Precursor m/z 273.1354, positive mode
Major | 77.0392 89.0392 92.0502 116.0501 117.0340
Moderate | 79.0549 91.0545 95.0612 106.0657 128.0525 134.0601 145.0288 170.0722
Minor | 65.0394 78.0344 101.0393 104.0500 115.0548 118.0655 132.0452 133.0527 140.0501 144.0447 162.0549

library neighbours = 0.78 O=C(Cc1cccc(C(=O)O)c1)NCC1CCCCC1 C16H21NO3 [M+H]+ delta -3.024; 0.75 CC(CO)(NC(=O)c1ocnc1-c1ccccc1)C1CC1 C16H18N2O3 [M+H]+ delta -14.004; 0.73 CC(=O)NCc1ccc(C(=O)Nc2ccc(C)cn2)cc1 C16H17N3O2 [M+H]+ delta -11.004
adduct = [M+H]+
candidate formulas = C14H16N4O2 (+2.9 ppm), C14H24OS2 (+4.7 ppm), C6H21ClN8S (-6.3 ppm), C9H22FN2O4P (-7.3 ppm), C9H16F4N4O (+7.7 ppm); 19 CHNOPSFCl formulas within 10 ppm
formula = C14H16N4O2
precursor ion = C14H17N4O2+
smiles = CCc1[nH]ncc1NC(=O)c1cccc(C(N)=O)c1C
instrument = Bruker timsTOF Pro 2
collision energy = 60 eV
ccs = 175.9
